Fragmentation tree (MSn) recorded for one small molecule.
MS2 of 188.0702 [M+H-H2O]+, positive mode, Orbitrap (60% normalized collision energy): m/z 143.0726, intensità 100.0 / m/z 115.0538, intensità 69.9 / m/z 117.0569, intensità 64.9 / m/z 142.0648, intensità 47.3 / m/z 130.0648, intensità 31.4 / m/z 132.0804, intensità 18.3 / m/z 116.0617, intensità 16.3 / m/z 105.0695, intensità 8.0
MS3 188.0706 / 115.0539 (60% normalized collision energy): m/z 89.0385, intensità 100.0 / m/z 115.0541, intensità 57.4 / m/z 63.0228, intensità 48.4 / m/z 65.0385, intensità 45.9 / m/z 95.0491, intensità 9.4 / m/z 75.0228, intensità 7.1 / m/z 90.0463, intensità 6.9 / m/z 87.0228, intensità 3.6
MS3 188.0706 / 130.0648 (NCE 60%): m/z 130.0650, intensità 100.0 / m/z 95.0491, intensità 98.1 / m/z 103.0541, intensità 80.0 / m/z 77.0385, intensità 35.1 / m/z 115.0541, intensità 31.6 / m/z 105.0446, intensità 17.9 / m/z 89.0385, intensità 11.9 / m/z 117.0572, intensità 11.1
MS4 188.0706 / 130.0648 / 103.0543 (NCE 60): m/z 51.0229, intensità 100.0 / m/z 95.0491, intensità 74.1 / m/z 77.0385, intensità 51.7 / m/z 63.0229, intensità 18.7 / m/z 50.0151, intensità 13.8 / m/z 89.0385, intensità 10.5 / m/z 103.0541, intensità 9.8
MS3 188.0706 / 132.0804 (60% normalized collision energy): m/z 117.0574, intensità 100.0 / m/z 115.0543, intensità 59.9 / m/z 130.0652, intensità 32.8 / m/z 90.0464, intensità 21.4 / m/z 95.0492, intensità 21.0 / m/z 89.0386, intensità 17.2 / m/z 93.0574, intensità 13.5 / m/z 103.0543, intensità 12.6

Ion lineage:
C11H10NO2+, minus C2H3NO2 gives C9H7+
C11H10NO2+, minus C2H2O2 gives C9H8N+, minus CHN gives C8H7+
C11H10NO2+, minus C2O2 gives C9H10N+
Molecular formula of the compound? C11H11NO3. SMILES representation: O=C(O)Cn1cc(CO)c2ccccc21.
